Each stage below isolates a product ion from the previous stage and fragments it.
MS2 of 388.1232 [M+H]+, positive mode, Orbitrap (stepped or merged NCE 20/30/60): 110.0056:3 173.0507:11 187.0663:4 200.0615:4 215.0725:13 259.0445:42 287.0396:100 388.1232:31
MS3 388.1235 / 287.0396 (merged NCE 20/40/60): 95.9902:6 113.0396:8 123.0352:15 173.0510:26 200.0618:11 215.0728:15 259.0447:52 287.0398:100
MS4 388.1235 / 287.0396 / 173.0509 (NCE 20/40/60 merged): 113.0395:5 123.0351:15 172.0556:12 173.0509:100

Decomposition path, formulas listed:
C18H19FN5O2S+, minus C5H11NO gives C13H8FN4OS+
{"formula": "C18H18FN5O2S", "smiles": "O=C(CSc1nnc2ccc(-c3ccc(F)cc3)nn12)NCC1CCCO1"}
